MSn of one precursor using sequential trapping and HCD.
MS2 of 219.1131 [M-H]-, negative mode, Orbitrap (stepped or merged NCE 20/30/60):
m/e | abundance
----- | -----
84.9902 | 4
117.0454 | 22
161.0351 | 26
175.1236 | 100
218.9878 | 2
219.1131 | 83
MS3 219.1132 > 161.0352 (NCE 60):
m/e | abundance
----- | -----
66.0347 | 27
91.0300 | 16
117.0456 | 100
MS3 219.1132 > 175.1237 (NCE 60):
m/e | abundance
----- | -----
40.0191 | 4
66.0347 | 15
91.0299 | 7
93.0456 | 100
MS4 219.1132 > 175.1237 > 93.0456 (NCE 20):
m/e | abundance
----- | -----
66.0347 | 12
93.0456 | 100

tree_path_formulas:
C12H15N2O2- -(C4H10)-> C8H5N2O2-
C12H15N2O2- -(CO2)-> C11H15N2- -(C6H10)-> C5H5N2-
- From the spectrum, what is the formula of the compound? C12H16N2O2
- Canonical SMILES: CC1CCCCN1c1cc(C(=O)O)ccn1
